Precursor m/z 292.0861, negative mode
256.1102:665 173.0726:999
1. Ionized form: [M+Cl]-
2. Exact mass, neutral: 257.1164
3. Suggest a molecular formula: C14H15N3O2
4. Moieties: urea, benzene ring, pyridine
5. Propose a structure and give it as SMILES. c1cc2ccc(NC(=O)NC3CC3)cc2n(C)c1=O
6. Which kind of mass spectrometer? Orbitrap ID-X
7. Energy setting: 20% (normalized)
